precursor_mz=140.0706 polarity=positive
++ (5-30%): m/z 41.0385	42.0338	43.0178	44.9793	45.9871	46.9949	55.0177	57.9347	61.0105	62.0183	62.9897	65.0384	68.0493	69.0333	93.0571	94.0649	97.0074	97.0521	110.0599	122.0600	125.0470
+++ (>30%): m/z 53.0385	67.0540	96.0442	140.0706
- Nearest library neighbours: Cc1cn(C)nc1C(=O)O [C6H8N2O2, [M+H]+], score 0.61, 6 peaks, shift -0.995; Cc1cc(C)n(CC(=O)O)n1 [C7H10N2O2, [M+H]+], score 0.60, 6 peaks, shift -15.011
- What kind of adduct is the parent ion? [M+H]+
- Assigned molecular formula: C7H9NO2
- Fragment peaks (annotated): 125.0470 C6H7NO2+; 122.0600 C7H8NO+; 110.0599 C6H8NO+; 97.0521 C5H7NO+; 96.0442 C5H6NO+; 94.0649 C6H8N+; 93.0571 C6H7N+; 68.0493 C4H6N+
- Class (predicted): Organoheterocyclic compounds > Pyridines and derivatives > Methylpyridines
- Putative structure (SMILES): Cc1c(O)c(=O)ccn1C
- Identify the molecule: deferiprone
- Instrument: Orbitrap ID-X
- CE: NCE 60
